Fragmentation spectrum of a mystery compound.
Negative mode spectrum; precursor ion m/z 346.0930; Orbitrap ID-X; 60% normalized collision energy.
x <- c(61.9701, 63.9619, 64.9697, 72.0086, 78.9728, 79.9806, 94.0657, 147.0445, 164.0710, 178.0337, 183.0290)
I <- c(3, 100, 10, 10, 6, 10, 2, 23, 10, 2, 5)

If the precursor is [M-H]-, then M = 346.0930 + 1.0073 = 347.1003 Da.
Elemental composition C15H19F2NO4S (0.0 ppm, RDBE 6), picked from 42 formulas within 5 ppm.
Observed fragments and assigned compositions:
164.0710 C9H10NO2-, loss of C6H8F2O2S
147.0445 C9H7O2-, loss of C6H11F2NO2S
79.9806 H2NO2S-, loss of C15H16F2O2
78.9728 HNO2S-, loss of C15H17F2O2
72.0086 C2H2NO2-, loss of C13H16F2O2S
64.9697 HO2S-, loss of C15H17F2NO2
63.9619 O2S-, loss of C15H18F2NO2
Fragmentation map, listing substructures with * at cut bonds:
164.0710 *NC(Cc1ccccc1)C(=O)O
147.0445 *C(Cc1ccccc1)C(=O)O
79.9806 *NS(*)(=O)=O
78.9728 *NS(*)(=O)=O
Taken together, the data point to O=C(O)C(Cc1ccccc1)NS(=O)(=O)CC1CCCC1(F)F (C15H19F2NO4S).
